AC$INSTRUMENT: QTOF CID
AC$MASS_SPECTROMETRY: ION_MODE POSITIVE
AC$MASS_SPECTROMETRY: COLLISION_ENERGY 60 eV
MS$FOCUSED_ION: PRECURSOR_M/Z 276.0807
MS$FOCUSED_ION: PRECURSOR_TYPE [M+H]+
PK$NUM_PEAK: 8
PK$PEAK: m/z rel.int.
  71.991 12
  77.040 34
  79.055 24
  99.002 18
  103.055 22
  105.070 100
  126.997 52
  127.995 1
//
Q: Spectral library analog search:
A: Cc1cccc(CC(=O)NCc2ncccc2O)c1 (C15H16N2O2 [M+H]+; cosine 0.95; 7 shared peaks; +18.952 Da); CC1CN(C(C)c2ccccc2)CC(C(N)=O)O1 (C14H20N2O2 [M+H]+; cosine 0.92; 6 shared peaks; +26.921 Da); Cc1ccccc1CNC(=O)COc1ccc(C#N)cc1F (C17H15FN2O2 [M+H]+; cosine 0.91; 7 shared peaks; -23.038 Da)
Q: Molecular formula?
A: C13H13N3O2S
Q: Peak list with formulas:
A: 126.997 C4H3N2OS+, 105.070 C8H9+, 103.055 C8H7+, 79.055 C6H7+, 77.040 C6H5+
Q: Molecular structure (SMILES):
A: Cc1ccccc1CC(=O)Nc1nc(C(N)=O)cs1
